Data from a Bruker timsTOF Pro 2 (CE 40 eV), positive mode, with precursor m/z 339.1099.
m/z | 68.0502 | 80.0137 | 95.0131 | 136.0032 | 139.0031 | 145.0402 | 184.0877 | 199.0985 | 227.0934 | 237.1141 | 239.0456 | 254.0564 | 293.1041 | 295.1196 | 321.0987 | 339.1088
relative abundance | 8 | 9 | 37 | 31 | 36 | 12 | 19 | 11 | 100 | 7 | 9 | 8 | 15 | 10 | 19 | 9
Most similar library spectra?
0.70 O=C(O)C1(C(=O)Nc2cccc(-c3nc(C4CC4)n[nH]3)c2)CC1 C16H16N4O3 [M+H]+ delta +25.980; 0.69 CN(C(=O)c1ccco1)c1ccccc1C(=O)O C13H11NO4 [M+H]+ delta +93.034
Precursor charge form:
[M+H]+
Which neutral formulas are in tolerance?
C9H18F4N4O3S (-2.8 ppm), C17H14N4O4 (+3.3 ppm), C10H11FN10O3 (+7.9 ppm); 82 CHNOPSFCl formulas within 10 ppm
Q: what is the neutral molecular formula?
C17H14N4O4
Determine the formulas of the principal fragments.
227.0934 C12H11N4O+; 184.0877 C11H10N3+; 139.0031 C6H3O4+; 136.0032 C6H2NO3+; 95.0131 C5H3O2+
Annotated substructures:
carboxylic acid; amide; benzene ring; furan
Canonical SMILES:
c1(-c2cccc(NC(=O)c3ccc(C(=O)O)o3)c2)nc(C2CC2)n[nH]1
